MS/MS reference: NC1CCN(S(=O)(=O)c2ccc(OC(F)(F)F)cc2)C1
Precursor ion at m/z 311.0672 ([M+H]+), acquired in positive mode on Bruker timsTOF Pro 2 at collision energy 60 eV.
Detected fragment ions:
strong (>30%): 95.030
medium (5-30%): 75.024 74.016 92.026 [C6H4O+] 161.021 [C7H4F3O+]
weak (<5%): 123.036 189.028 68.995 [CF3+] 73.007 [C6H+]
